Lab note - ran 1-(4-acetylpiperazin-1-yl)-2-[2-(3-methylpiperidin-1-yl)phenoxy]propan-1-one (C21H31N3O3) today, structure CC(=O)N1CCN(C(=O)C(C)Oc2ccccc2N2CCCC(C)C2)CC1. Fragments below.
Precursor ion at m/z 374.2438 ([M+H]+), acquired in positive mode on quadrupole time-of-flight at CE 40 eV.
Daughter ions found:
MAJOR (over 30%): 190.123 [C12H16NO+]	191.130 [C12H17NO+]	218.154 [C14H20NO+] | MODERATE (5 to 30%): 122.060 [C7H8NO+]	127.087 [C6H11N2O+]	129.103 [C6H13N2O+]	136.076 [C8H10NO+]	141.103 [C7H13N2O+]	148.076 [C9H10NO+]	155.118 [C8H15N2O+]	162.092 [C10H12NO+]	374.245 [C21H32N3O3+] | MINOR (up to 5%): 120.045 [C7H6NO+]
